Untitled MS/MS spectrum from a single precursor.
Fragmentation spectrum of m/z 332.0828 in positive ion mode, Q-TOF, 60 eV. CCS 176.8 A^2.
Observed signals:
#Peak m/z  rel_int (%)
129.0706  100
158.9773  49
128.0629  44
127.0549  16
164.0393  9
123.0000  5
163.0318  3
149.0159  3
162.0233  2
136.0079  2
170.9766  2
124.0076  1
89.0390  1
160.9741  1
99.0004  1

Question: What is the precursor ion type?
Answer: [M+H]+
Question: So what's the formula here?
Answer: C15H19Cl2NO3
Question: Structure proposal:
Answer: c1(Cl)cc(Cl)ccc1C1CC1CNC(=O)C(O)C(C)(C)O
